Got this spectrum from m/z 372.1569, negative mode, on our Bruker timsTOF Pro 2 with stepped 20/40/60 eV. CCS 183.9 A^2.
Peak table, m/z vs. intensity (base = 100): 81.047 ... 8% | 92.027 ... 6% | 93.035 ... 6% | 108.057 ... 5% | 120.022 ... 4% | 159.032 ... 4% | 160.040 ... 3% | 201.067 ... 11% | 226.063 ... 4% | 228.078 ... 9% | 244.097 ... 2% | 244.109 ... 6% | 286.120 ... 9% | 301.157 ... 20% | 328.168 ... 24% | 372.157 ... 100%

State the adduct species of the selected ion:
[M-H]-
Which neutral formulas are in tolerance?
C19H23N3O5 (+1.1 ppm), C20H27N3S2 (-1.2 ppm), C12H28FN5O3S2 (+6.5 ppm); 77 CHNOPSFCl formulas within 10 ppm
Based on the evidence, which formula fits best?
C19H23N3O5
Which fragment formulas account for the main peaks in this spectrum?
328.168 C18H22N3O3-; 286.120 C15H16N3O3-; 244.109 C13H14N3O2-; 228.078 C12H10N3O2-; 159.032 C9H5NO2-; 108.057 C5H6N3-; 93.035 C6H5O-; 92.027 C4H2N3-
Which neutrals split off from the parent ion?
CO2 (carbon dioxide) to 328.168
Name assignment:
2-methyl-2-{4-[4-(oxan-4-yloxy)benzamido]-1H-pyrazol-1-yl}propanoic acid
Tentative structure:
CC(C)(C(=O)O)n1cc(NC(=O)c2ccc(OC3CCOCC3)cc2)cn1
